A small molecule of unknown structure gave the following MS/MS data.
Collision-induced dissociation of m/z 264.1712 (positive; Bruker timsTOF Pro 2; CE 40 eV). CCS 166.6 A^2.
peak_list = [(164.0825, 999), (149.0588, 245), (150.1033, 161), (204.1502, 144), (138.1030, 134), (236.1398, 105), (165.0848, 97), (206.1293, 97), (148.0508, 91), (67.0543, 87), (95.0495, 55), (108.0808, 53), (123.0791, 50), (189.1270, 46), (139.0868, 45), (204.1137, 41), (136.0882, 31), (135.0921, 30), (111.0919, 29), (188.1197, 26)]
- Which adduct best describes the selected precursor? [M+H]+
- What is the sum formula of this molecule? C14H21N3O2
- What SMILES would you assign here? C1(COC)(C(=O)Nc2cnc(C(C)C)nc2)CCC1
- Compound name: 1-(methoxymethyl)-N-[2-(propan-2-yl)pyrimidin-5-yl]cyclobutane-1-carboxamide
